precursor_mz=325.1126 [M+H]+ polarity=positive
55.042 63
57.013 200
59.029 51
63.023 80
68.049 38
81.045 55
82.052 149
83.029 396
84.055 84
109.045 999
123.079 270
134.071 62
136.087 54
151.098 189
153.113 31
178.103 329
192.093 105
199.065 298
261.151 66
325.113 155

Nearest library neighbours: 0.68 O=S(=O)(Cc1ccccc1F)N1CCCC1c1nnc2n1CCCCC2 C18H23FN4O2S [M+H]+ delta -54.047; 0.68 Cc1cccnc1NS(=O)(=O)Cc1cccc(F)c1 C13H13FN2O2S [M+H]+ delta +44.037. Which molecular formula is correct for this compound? C14H17FN4O2S. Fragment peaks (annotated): 199.065 C7H11N4OS+, 151.098 C7H11N4+, 134.071 C7H8N3+, 123.079 C6H9N3+, 109.045 C7H6F+, 84.055 C3H6N3+, 81.045 C4H5N2+, 55.042 C3H5N+. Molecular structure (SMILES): Cc1nc(C2CCCN2S(=O)(=O)Cc2cccc(F)c2)n[nH]1. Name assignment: 3-{1-[(3-FLUOROPHENYL)METHANESULFONYL]PYRROLIDIN-2-YL}-5-METHYL-4H-1,2,4-TRIAZOLE. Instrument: Orbitrap ID-X, MSn scans merged into one pseudo-MS2. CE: stepped or merged NCE 20/30/40/60.
